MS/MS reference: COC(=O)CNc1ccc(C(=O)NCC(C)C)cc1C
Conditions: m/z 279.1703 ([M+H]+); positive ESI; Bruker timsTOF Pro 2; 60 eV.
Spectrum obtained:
77.039(10)|91.054(100)
106.065(15)|117.057(58)
118.065(37)|119.073(16)
120.081(45)|146.061(27)
